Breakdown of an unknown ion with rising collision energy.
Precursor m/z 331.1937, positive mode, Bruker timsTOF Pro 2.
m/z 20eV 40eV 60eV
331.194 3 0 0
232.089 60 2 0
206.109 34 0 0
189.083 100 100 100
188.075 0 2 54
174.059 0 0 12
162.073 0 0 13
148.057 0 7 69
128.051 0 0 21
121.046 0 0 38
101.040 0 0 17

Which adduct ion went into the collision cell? [M+H]+. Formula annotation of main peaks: 232.089 C12H11FN3O+; 206.109 C11H13FN3+; 189.083 C11H10FN2+; 188.075 C11H9FN2+; 174.059 C10H7FN2+. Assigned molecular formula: C18H23FN4O. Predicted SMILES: C(=O)(NC1CCCCC1)NC(c1cccc(F)c1)c1nccn1C. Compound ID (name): 3-cyclohexyl-1-[(3-fluorophenyl)(1-methyl-1H-imidazol-2-yl)methyl]urea.
